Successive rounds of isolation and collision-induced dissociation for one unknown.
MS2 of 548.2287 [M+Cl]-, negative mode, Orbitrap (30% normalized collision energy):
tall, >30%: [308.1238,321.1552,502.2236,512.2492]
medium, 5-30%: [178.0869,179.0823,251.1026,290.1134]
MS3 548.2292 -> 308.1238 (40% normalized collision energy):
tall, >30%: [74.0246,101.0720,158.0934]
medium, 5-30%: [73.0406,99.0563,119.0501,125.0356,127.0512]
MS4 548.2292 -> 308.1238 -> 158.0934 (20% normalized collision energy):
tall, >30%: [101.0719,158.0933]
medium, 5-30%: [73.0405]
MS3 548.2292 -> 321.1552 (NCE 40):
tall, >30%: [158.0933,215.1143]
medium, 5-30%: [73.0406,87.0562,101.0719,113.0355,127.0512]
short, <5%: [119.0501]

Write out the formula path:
C26H35ClN5O6- -(C11H14ClNO2)-> C15H21N4O4-
1. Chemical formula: C26H35N5O6
2. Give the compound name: DAMGO
3. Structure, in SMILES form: CC(NC(=O)C(N)Cc1ccc(O)cc1)C(=O)NCC(=O)N(C)C(Cc1ccccc1)C(=O)NCCO
